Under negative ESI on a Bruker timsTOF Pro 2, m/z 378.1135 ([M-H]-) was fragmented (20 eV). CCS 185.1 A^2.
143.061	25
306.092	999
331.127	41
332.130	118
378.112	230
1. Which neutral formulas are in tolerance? C12H24F2NO8P (0.0 ppm), C17H21N3O5S (+1.5 ppm), C11H19F5N5O2P (+3.0 ppm), C10H24ClF2N7S2 (+4.4 ppm); 121 CHNOPSFCl formulas within 10 ppm
2. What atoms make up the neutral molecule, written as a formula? C17H21N3O5S
3. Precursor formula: C17H20N3O5S-
4. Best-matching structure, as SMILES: O=C(O)CCN(C1CCOCC1)S(=O)(=O)c1cnn(-c2ccccc2)c1
5. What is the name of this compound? 3-[N-(oxan-4-yl)-1-phenyl-1H-pyrazole-4-sulfonamido]propanoic acid
